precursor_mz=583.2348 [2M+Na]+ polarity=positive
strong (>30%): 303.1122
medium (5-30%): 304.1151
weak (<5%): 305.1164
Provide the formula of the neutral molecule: C14H17FN2O3. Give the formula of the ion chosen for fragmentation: C28H34F2N4NaO6+. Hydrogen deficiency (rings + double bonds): 7. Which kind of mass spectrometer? Bruker timsTOF Pro 2. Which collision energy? 20 eV. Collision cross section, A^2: 242.1.
